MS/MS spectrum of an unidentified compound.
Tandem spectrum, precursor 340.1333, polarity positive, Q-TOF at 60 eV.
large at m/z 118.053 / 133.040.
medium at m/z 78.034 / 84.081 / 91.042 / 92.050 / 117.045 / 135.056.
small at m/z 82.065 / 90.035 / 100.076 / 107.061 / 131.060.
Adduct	[M+H]+
Neutral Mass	339.1253
Fragments	118.053 C7H6N2+; 117.045 C7H5N2+; 92.050 C6H6N+
Formula	C15H21N3O4S
Smiles	COCC1CN(S(=O)(=O)c2c[nH]c3ncccc23)CC(C)(C)O1
